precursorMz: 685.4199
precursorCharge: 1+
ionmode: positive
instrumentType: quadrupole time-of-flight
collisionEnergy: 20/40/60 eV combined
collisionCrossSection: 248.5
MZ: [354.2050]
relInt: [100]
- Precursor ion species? [2M+Na]+
- Anyone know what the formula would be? C20H29NO3
- Fragment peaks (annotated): 354.2050 C20H29NNaO3+
